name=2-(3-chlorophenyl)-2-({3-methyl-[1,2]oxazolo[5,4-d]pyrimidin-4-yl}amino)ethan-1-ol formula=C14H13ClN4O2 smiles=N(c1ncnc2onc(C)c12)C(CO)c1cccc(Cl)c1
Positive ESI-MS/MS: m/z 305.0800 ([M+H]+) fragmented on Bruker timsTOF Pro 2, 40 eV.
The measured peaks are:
STRONG (over 30%): 107.0247; 137.0160; 151.0622; 91.0547. MEDIUM (5 to 30%): 124.0512; 102.0466; 101.0390; 82.0292; 81.0454; 113.0160; 119.0499; 125.0157; 79.0295; 155.0262; 220.0165. WEAK (up to 5%): 120.0569; 97.0403; 77.0393; 96.0560; 95.0247.
